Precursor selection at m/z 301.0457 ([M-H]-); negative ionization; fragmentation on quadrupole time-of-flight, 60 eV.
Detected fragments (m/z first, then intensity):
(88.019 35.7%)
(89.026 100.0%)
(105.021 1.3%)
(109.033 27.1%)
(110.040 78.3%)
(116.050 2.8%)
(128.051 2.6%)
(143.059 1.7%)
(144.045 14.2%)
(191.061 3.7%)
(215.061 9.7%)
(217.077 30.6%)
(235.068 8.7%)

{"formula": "C15H11FN2O2S", "smiles": "O=S(=O)(Nc1ccccc1F)c1cccc2ncccc12"}
